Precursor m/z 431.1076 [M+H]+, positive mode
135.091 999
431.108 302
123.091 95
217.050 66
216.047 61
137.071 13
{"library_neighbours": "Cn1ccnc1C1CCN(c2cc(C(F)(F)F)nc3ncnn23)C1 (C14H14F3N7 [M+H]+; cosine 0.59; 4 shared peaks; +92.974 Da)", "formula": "C20H23BrN4O2", "smiles": "C1CCc2ncc(CNC(=O)C3CCCN3C(=O)c3ccc(Br)cc3)n2C1", "instrument": "Orbitrap ID-X", "collision_energy": "20% (normalized)"}
